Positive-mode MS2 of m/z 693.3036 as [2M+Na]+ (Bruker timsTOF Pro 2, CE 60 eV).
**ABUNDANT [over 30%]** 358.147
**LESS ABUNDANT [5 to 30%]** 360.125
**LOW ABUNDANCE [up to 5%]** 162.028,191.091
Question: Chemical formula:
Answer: C13H20F3N5O2
Question: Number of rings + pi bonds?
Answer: 5
Question: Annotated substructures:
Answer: amide; tertiary amine; trifluoromethyl
Question: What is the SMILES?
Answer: CC1CN(CC(F)(F)F)CCN(C(=O)Cn2ncn(C)c2=O)C1
